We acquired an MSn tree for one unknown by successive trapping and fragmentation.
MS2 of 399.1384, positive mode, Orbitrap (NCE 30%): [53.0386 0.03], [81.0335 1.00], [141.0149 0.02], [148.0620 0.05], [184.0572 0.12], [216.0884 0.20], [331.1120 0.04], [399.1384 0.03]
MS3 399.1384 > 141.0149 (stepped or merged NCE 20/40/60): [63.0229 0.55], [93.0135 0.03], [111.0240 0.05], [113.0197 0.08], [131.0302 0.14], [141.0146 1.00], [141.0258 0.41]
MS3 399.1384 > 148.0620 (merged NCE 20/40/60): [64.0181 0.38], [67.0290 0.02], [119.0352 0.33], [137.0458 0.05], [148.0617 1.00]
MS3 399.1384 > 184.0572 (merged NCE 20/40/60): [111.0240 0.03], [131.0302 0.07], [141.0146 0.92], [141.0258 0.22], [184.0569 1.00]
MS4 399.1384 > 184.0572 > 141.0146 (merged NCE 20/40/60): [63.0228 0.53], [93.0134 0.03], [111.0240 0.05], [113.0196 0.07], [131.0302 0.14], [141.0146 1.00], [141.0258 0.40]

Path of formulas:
C19H17F2N6O2+ -(C12H14N6O)-> C7H3F2O+
C19H17F2N6O2+ -(C13H11F2NO2)-> C6H6N5+
C19H17F2N6O2+ -(C10H9N5O)-> C9H8F2NO+ -(C2H5N)-> C7H3F2O+
ADDUCT: [M+H]+
FORMULA: C19H16F2N6O2
SMILES: O=C(NCCn1ncc2c(NCc3ccco3)ncnc21)c1ccc(F)cc1F
